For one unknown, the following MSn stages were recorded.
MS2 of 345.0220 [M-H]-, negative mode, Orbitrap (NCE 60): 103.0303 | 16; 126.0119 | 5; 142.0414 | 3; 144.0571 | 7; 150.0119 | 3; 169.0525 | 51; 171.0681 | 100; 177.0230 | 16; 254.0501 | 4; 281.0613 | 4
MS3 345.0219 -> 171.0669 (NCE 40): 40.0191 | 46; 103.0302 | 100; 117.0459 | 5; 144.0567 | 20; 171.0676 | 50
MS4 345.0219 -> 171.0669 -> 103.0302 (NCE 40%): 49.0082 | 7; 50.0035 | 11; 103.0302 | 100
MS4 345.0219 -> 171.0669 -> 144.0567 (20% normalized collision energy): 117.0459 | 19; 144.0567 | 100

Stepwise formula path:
C15H10ClN4O2S- -(C6H3ClO2S)-> C9H7N4- -(CHN)-> C8H6N3-
Q: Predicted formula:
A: C15H11ClN4O2S
Q: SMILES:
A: O=S(=O)(Nc1ccc(-c2cncnc2)cn1)c1cccc(Cl)c1
